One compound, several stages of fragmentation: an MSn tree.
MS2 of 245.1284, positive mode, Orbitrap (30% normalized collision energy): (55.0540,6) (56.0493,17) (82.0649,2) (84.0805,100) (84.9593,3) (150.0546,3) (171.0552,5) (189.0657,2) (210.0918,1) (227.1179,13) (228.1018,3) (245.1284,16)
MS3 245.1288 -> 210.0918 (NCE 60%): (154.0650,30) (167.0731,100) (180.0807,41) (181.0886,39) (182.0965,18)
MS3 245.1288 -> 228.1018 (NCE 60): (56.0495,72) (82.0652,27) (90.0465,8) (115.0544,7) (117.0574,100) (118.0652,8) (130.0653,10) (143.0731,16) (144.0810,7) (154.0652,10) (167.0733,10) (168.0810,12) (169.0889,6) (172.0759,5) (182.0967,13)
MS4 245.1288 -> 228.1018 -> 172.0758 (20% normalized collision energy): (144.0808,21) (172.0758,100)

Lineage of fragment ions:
C14H17N2O2+ -(H5NO)-> C14H12NO+
C14H17N2O2+ -(H3N)-> C14H14NO2+ -(C3H4O)-> C11H10NO+
- Precursor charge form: [M+H]+
- Give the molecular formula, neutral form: C14H16N2O2
- Write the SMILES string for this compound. O=C(O)c1ccc2[nH]cc(C3CCNCC3)c2c1
